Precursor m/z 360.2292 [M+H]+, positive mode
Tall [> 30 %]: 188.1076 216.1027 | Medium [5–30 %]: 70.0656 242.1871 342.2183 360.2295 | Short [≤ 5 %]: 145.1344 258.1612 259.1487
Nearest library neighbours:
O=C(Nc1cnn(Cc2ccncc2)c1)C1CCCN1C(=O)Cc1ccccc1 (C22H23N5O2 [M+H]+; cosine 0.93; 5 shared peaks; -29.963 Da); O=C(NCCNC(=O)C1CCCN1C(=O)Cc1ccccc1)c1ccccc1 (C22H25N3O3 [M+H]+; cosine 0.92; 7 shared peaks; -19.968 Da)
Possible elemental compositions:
C18H34NO4P (-1.7 ppm), C20H29N3O3 (+2.9 ppm), C14H31F2N3O5 (-3.5 ppm), C14H30N7O2P (+5.7 ppm), C17H31ClFN5 (-9.1 ppm); 27 CHNOPSFCl formulas within 10 ppm
From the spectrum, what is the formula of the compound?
C20H29N3O3
Precursor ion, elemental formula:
C20H30N3O3+
Proposed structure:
CC(C)(C)C(=O)NCCNC(=O)C1CCCN1C(=O)Cc1ccccc1
Instrument:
Bruker timsTOF Pro 2
Which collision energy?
20 eV
